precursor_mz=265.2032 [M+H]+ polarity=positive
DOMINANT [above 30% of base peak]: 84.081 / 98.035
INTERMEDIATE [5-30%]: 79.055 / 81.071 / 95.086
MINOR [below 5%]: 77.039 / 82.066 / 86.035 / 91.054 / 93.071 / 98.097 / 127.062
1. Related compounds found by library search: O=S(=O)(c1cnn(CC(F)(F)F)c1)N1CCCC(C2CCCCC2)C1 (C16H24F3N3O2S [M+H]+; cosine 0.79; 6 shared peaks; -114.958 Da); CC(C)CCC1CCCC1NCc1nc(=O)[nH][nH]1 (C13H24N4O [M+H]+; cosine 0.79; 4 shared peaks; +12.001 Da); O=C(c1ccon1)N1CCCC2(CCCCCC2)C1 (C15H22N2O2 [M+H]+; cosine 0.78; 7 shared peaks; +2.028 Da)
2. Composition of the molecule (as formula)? C14H24N4O
3. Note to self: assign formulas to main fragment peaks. 98.035 C3H4N3O+; 84.081 C5H10N+; 81.071 C6H9+
4. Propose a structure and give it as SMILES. C1CCC(CCC2CCCN2Cc2nc(=O)[nH][nH]2)C1
5. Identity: 5-{[2-(2-cyclopentylethyl)pyrrolidin-1-yl]methyl}-2,3-dihydro-1H-1,2,4-triazol-3-one
6. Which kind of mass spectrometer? Bruker timsTOF Pro 2
7. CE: 60 eV
